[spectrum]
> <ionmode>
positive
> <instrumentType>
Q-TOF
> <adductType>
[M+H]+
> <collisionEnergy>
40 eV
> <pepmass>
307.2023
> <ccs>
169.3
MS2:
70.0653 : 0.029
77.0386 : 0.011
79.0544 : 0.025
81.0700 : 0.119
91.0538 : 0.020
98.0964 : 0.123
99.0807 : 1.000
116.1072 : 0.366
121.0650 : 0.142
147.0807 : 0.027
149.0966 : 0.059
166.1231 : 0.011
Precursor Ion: C17H27N2O3+
Fragments: 121.0650 C8H9O+; 116.1072 C6H14NO+; 99.0807 C6H11O+
Formula: C17H26N2O3
Rdbe: 6
Smiles: COc1ccc(CCCNC(=O)NC(C)C2CCCO2)cc1
